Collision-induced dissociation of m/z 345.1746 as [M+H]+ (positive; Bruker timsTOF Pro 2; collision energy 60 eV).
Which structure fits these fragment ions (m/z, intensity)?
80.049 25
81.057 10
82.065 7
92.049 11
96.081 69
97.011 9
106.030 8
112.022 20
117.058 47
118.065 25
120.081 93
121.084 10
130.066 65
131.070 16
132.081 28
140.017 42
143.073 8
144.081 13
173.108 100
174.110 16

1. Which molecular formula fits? C18H24N4OS
2. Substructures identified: tertiary amine; urea; pyridine; pyrrolidine; thiophene
3. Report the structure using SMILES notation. Cc1cscc1NC(=O)N(C)CC1CCN(C)C1c1cccnc1
